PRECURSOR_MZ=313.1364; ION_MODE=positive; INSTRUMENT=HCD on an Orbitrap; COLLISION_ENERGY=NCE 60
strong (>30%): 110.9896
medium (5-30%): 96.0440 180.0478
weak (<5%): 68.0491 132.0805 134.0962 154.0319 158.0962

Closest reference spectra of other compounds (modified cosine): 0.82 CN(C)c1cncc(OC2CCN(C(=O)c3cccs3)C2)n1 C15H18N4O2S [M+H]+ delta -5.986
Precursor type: [M+H]+
Formulas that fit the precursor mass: C10H24N4O3S2 (+0.5 ppm), C18H20N2OS (-1.6 ppm), C12H19F3N2O4 (-1.8 ppm), C15H18F2N2O3 (+1.8 ppm); 18 CHNOPSFCl formulas within 5 ppm
Q: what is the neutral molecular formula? C18H20N2OS
Identify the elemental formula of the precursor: C18H21N2OS+
Write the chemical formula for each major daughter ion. 180.0478 C9H10NOS+; 158.0962 C11H12N+; 110.9896 C5H3OS+; 96.0440 C5H6NO+
Compound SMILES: O=C(c1ccsc1)N1CCC(N2CCc3ccccc3C2)C1
